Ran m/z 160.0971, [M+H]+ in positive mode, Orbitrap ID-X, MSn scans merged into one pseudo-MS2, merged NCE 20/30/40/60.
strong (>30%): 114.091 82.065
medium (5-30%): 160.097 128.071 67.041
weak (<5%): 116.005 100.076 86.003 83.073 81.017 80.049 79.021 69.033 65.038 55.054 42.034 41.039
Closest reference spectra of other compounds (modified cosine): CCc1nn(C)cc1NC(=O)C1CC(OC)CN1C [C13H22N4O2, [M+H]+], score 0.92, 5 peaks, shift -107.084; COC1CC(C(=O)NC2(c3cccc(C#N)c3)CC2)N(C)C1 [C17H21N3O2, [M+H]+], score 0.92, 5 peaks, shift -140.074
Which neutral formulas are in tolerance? C7H13NO3 (+1.8 ppm)
Chemical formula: C7H13NO3
Label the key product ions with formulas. 128.071 C6H10NO2+; 114.091 C6H12NO+; 100.076 C5H10NO+; 82.065 C5H8N+; 80.049 C5H6N+; 67.041 C4H5N+; 55.054 C4H7+
Name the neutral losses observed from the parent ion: CH4O (methanol) to 128.071; CH2O2 (formic acid (or H2O + CO)) to 114.091
Class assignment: Organic acids and derivatives / Carboxylic acids and derivatives
Classification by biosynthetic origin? Alkaloids / Ornithine alkaloids
Contained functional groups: carboxylic acid, methoxy, tertiary amine, pyrrolidine
Suggested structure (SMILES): COC1CC(C(=O)O)N(C)C1
Proper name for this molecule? (2S,4S)-4-Methoxy-1-methylpyrrolidine-2-carboxylic acid
Anyone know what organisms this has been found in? Petiveria alliacea
